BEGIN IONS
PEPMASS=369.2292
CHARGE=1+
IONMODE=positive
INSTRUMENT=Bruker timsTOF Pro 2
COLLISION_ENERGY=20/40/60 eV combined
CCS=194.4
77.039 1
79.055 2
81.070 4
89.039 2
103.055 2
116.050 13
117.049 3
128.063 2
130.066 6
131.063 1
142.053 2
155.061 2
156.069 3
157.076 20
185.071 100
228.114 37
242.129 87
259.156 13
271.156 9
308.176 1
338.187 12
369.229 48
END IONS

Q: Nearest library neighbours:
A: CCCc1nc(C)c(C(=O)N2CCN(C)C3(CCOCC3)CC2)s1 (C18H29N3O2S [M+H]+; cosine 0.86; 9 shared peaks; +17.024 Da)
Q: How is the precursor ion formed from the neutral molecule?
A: [M+H]+
Q: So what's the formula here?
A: C21H28N4O2
Q: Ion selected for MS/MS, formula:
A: C21H29N4O2+
Q: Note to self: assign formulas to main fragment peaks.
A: 338.187 C20H24N3O2+; 271.156 C15H19N4O+; 259.156 C14H19N4O+; 242.129 C14H16N3O+; 228.114 C13H14N3O+; 185.071 C11H9N2O+; 157.076 C10H9N2+; 116.050 C8H6N+
Q: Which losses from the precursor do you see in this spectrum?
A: CH5N (methylamine) to 338.187
Q: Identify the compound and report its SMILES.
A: Cc1ccn(-c2ccc(C(=O)N3CCN(C)C4(CCOCC4)CC3)cc2)n1
